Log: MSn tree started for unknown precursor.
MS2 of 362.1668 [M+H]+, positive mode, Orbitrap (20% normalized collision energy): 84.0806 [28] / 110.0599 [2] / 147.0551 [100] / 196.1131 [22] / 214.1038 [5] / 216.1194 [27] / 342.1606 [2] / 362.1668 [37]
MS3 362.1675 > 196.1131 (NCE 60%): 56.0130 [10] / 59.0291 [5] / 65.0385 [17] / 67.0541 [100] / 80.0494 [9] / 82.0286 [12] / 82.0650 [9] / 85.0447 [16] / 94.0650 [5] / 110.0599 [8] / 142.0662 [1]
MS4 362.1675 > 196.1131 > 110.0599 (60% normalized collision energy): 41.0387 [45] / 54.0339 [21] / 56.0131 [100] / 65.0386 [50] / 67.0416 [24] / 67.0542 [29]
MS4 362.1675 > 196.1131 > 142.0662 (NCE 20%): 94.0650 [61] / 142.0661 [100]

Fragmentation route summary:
C19H22F2N3O2+ -(C8H7FN2O)-> C11H15FNO+ -(C5H7F)-> C6H8NO+
C19H22F2N3O2+ -(C8H7FN2O)-> C11H15FNO+ -(C4H6)-> C7H9FNO+
formula: C19H21F2N3O2
smiles: O=C(CC1CC(F)(F)C1)N1CCC(n2cnc3ccccc3c2=O)CC1
